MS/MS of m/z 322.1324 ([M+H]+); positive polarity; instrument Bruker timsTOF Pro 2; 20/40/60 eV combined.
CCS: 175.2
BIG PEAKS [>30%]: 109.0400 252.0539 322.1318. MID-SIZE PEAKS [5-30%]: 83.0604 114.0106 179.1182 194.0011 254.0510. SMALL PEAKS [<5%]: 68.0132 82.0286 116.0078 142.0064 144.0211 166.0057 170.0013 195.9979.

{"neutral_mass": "321.1244", "fragments": "252.0539 C11H11ClN3O2+, 179.1182 C10H15N2O+, 114.0106 C5H5ClN+, 109.0400 C5H5N2O+, 83.0604 C4H7N2+", "formula": "C16H20ClN3O2", "rdbe": "8", "groups": "amide; phenol; benzene ring; pyrazole; aryl chloride", "smiles": "N(C(=O)c1cnn(C(CC)CC)c1C)c1c(O)cccc1Cl"}
